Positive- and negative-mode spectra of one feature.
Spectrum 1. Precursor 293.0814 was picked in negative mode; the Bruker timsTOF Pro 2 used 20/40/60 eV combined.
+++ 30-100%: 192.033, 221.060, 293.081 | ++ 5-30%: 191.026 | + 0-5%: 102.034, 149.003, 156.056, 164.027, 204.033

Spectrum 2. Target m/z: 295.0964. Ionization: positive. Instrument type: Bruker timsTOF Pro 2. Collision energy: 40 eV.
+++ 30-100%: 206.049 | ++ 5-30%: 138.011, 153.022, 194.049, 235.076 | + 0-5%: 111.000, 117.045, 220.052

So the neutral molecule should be 294.0887 from 293.0814 as [M-H]-; 294.0891 from 295.0964 as [M+H]+.
{"formula": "C13H15ClN4O2", "fragments": "from the [M-H]- precursor, 221.060 C10H10ClN4-, 204.033 C10H7ClN3-, 192.033 C9H7ClN3-, 156.056 C9H6N3-", "smiles": "COCC(=O)NCCc1nc(-c2ccc(Cl)cc2)n[nH]1"}
